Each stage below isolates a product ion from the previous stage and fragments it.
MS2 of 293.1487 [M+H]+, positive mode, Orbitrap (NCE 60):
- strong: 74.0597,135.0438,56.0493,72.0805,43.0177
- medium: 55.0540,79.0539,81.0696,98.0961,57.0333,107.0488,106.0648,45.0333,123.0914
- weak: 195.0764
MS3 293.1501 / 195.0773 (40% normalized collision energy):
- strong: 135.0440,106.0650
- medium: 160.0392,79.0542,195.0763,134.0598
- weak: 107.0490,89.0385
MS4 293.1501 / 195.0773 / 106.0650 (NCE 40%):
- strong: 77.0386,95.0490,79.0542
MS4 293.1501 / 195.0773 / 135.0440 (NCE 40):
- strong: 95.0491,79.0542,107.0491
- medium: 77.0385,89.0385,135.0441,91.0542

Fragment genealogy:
C15H21N2O4+, minus C6H10O gives C9H11N2O3+, minus C2H3NO3 gives C7H8N+
C15H21N2O4+, minus C6H10O gives C9H11N2O3+, minus CH4N2O gives C8H7O2+
Formula: C15H20N2O4
Smiles: CC1CC(NC(=O)NCc2cccc(C(=O)O)c2)C(C)O1
